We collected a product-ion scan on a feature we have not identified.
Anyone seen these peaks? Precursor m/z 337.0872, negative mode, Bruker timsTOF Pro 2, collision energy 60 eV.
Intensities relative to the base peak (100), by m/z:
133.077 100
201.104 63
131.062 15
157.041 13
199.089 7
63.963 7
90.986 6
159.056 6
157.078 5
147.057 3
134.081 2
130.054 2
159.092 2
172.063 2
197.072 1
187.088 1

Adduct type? [M-H]-. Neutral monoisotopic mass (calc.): 338.0936. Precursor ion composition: C15H17N2O5S-. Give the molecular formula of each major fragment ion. 201.104 C12H13N2O-, 133.077 C8H9N2-, 131.062 C8H7N2-. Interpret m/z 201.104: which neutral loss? C3H4O4S. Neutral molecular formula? C15H18N2O5S. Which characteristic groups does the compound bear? carboxylic acid, amide, aniline nitrogen, sulfonamide, benzene ring. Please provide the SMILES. Cc1ccc(NC(=O)C2CC2C(=O)O)cc1N1CCCS1(=O)=O.
